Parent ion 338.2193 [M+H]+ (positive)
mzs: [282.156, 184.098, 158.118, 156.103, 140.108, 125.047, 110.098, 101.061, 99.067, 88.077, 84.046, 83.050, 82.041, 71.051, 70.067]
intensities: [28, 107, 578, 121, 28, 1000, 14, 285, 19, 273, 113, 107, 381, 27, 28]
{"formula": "C16H27N5O3", "smiles": "CC1CN(C(=O)NCc2ncnn2C(C)(C)C)CC2(CCOC2)O1", "instrument": "Bruker timsTOF Pro 2", "collision_energy": "40 eV", "ccs": "185.5"}
